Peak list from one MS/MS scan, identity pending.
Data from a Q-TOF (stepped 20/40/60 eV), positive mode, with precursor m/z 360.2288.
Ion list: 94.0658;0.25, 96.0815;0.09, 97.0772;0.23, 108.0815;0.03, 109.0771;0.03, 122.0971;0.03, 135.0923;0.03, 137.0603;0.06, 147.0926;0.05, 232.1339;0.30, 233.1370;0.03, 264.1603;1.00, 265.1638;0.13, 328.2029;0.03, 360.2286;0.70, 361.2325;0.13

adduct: [M+H]+
neutral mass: 359.2209
precursor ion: C20H30N3O3+
fragments: 264.1603 C15H22NO3+, 232.1339 C14H18NO2+, 147.0926 C9H11N2+, 137.0603 C8H9O2+, 97.0772 C5H9N2+, 96.0815 C6H10N+, 94.0658 C6H8N+
formula: C20H29N3O3
groups: methoxy, tertiary amine, benzene ring, pyrrolidine, imidazole
smiles: CCOc1ccccc1OCCN1CC(OC)CC1c1nc(C)c(C)[nH]1
name: 2-[(2S,4R)-1-[2-(2-ethoxyphenoxy)ethyl]-4-methoxypyrrolidin-2-yl]-4,5-dimethyl-1H-imidazole
